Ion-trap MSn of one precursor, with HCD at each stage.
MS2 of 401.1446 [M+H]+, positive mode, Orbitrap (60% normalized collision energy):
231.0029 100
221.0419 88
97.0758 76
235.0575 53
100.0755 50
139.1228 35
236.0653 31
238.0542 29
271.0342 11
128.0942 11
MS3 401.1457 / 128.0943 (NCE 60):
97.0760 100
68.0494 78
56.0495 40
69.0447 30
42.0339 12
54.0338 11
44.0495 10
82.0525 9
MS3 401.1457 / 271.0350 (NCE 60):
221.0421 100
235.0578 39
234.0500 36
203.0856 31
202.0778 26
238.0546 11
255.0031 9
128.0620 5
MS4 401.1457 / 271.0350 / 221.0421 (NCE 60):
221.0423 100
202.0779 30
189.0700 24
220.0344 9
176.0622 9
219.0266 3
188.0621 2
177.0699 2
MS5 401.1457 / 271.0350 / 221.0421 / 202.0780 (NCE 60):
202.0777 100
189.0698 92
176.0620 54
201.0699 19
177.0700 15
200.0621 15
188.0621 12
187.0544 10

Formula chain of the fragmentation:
C22H26ClN2OS+, minus C16H14ClS gives C6H12N2O+
C22H26ClN2OS+, minus C6H14N2O gives C16H12ClS+, minus CH3Cl gives C15H9S+
- Which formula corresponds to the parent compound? C22H25ClN2OS
- What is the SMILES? c1c(Cl)ccc2c1C(=CCCN1CCN(CCO)CC1)c1ccccc1S2
- What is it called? Zuclopenthixol
